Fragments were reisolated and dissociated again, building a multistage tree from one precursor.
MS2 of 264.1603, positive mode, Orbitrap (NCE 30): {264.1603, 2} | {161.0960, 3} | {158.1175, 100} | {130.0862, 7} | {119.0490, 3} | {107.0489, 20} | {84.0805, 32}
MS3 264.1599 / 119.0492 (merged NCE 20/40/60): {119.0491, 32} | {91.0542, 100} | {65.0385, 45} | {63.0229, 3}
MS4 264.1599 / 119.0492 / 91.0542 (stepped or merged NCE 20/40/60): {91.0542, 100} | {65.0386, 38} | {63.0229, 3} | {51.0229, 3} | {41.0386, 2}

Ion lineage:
C15H22NO3+, minus C7H15NO2 gives C8H7O+, minus CO gives C7H7+
Which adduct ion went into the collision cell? [M+H]+
Which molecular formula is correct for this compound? C15H21NO3
Report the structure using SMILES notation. C1N(CC(=O)OCC)Cc2ccccc2OC1(C)C
